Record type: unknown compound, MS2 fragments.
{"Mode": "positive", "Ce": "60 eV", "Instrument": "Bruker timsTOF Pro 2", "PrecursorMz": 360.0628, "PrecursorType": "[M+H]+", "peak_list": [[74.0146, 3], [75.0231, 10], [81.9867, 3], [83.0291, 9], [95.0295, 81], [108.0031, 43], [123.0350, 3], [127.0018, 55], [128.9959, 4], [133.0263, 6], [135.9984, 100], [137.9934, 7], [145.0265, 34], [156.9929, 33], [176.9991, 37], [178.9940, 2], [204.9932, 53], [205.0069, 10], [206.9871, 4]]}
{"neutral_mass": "359.0551", "precursor_ion": "C14H13F3N3O3S+", "fragments": "204.9932 C8H4F3OS+; 75.0231 C6H3+", "formula": "C14H12F3N3O3S", "rdbe": "9", "groups": "amide, thioether, benzene ring, morpholine, trifluoromethyl", "smiles": "O=C(c1ccc(SC(F)(F)F)cc1)N1CCOCC1c1ncon1"}
